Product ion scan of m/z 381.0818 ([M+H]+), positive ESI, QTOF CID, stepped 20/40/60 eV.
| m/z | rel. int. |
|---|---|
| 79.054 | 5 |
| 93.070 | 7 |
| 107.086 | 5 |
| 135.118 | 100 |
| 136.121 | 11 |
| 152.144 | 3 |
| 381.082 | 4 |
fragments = 135.118 C10H15+; 107.086 C8H11+; 93.070 C7H9+; 79.054 C6H7+
formula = C17H21BrN2O3
rdbe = 8
groups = amide, furan, aryl bromide
name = N-(adamantan-1-yl)-2-[(5-bromofuran-2-yl)formamido]acetamide
smiles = O=C(CNC(=O)c1ccc(Br)o1)NC12CC3CC(CC(C3)C1)C2
